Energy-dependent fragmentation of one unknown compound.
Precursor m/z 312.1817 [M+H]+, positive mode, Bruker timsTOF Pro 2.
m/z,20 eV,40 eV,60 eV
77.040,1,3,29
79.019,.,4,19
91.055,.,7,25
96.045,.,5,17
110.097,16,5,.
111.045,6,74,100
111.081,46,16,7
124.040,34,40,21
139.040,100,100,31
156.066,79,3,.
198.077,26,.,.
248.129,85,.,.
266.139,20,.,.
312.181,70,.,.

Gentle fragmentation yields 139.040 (C7H7O3+) as the main ion, while stronger fragmentation makes 111.045 (C6H7O2+) the main ion.
Question: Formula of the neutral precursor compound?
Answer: C16H25NO5
Question: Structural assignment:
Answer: CCOC1CC(CO)(NC(=O)c2ccc(COC)o2)C1(C)C
Question: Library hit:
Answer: N-[3-ethoxy-1-(hydroxymethyl)-2,2-dimethylcyclobutyl]-5-(methoxymethyl)furan-2-carboxamide
